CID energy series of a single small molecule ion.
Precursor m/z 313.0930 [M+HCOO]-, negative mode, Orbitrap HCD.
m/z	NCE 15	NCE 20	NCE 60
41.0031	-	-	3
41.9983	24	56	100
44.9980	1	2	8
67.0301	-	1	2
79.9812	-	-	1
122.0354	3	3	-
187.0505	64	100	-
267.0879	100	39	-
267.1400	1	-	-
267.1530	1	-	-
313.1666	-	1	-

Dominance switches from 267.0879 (C14H11N4O2-) to 41.9983 (CNO-) across the collision energy range.
Note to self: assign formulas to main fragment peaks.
267.0879 C14H11N4O2-, 187.0505 C10H7N2O2-, 41.9983 CNO-
Formula:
C14H12N4O2
Structure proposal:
O=C(NCc1cnc[nH]1)c1cc(-c2ccccc2)no1
